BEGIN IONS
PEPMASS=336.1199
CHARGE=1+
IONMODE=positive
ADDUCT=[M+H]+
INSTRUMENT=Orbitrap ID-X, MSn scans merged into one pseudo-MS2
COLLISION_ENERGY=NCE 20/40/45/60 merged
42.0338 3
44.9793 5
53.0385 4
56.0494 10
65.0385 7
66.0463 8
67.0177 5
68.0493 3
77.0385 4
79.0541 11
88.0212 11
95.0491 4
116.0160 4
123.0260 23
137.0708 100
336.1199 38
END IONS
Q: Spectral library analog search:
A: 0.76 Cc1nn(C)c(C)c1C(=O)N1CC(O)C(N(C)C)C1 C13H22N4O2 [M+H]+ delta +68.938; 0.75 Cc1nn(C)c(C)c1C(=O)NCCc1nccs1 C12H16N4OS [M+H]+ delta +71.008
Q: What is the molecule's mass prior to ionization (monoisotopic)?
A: 335.1126
Q: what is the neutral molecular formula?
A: C16H21N3OS2
Q: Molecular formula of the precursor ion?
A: C16H22N3OS2+
Q: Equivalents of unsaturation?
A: 8
Q: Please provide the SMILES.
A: Cc1nn(C)c(C)c1C(=O)N1CCSC(c2cccs2)CC1
